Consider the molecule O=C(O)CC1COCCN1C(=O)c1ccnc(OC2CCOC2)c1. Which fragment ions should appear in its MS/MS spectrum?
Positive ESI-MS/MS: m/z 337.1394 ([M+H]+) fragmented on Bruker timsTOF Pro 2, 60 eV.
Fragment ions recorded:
122.0241 100 C6H4NO2+
94.0289 94 C5H4NO+
66.0343 20 C4H4N+
145.0402 17 C8H5N2O+
67.0177 9 C4H3O+
140.0342 8 C6H6NO3+
86.0601 8 C4H8NO+
189.0656 6 C10H9N2O2+
163.0495 4 C8H7N2O2+
71.0492 4 C4H7O+
117.0460 4 C7H5N2+
130.0500 3 C5H8NO3+
165.0651 3 C8H9N2O2+
78.0342 3 C5H4N+
106.0650 2 C7H8N+
CCS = 178.8
